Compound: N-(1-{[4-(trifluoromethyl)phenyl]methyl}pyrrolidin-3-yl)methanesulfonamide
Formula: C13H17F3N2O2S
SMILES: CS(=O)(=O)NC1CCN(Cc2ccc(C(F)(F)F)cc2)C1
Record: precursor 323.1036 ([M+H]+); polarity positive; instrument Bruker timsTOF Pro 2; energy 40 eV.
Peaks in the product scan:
159.0421 999 C8H6F3+
109.0450 57 C7H6F+
83.0605 30 C4H7N2+
228.0997 27 C12H13F3N+
CCS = 168.8
